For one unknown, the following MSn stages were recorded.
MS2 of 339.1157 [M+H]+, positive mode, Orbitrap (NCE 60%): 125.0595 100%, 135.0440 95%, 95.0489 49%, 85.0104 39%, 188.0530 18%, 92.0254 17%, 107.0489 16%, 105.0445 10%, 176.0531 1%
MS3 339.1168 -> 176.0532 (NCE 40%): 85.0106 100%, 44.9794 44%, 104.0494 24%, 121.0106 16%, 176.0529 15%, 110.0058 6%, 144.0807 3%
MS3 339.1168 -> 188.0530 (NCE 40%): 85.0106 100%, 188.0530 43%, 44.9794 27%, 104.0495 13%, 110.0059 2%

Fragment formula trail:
C19H19N2O2S+ -(C9H9NO2)-> C10H10NS+
C19H19N2O2S+ -(C8H9NO2)-> C11H10NS+
Q: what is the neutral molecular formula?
C19H18N2O2S
What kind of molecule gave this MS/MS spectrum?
Benzenoids / Benzene and substituted derivatives
In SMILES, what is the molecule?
c1sc(-c2ccccc2)nc1CCNC(=O)c1cccc(OC)c1
